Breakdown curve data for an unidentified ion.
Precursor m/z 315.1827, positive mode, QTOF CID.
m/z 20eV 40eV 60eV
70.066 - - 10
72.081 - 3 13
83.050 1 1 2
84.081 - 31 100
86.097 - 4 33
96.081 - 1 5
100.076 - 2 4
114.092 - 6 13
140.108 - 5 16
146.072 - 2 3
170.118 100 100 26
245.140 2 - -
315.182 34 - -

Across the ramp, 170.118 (C9H16NO2+) is the base peak at the low end and 84.081 (C5H10N+) at the high end.
Precursor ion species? [M+H]+
Interpreted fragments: 170.118 C9H16NO2+; 140.108 C8H14NO+; 114.092 C6H12NO+; 86.097 C5H12N+; 84.081 C5H10N+; 72.081 C4H10N+
What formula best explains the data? C17H22N4O2
Assigned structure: c1ccccc1-n1ncnc1CN1CC(C)OC2(CCOC2)C1
